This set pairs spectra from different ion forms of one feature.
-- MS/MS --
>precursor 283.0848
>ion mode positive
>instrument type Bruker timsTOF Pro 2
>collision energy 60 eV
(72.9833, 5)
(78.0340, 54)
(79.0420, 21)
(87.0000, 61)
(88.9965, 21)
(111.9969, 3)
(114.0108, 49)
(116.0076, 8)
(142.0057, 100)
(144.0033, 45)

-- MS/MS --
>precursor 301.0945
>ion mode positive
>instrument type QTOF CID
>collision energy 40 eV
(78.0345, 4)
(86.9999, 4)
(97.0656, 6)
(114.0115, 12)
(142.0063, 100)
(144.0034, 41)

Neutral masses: 300.0881 from 283.0848 as [M+H-H2O]+; 300.0872 from 301.0945 as [M+H]+.
Question: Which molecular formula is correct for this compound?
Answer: C13H17ClN2O4
Question: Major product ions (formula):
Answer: from the [M+H-H2O]+ precursor, 142.0057 C6H5ClNO+; 114.0108 C5H5ClN+; 79.0420 C5H5N+; 78.0340 C5H4N+
Question: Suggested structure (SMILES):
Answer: Cn1cc(Cl)cc1C(=O)NCC1(C(=O)O)CCOCC1
Question: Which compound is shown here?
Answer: 4-{[(4-chloro-1-methyl-1H-pyrrol-2-yl)formamido]methyl}oxane-4-carboxylic acid
